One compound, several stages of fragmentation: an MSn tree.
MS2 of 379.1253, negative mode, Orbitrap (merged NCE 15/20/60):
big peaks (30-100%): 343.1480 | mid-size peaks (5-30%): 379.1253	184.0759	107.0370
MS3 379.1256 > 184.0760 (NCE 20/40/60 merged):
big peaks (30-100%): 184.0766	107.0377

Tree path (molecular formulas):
C19H24ClN2O2S- -(C7H14ClNOS)-> C12H10NO-
ADDUCT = [M+Cl]-
FORMULA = C19H24N2O2S
SMILES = CC(C)OCCCNC(=S)Nc1ccc(Oc2ccccc2)cc1
